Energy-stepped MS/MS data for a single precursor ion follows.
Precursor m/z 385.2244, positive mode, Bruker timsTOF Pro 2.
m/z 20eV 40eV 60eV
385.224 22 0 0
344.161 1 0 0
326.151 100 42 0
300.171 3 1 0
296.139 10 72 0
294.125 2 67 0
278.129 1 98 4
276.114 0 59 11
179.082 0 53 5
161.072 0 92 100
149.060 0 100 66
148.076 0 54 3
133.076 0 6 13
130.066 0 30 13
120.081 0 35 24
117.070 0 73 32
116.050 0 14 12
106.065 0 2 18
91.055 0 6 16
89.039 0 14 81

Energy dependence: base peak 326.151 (C18H20N3O3+) at low CE -> 161.072 (C9H9N2O+) at high CE.
1. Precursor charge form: [M+H]+
2. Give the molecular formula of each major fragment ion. 326.151 C18H20N3O3+; 296.139 C17H18N3O2+; 294.125 C17H16N3O2+; 278.129 C17H16N3O+; 276.114 C17H14N3O+; 161.072 C9H9N2O+; 149.060 C9H9O2+; 148.076 C9H10NO+
3. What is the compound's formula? C21H28N4O3
4. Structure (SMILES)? COCc1ccc(C(=O)NCC2CCn3ncc(C(=O)NC(C)C)c3C2)cc1
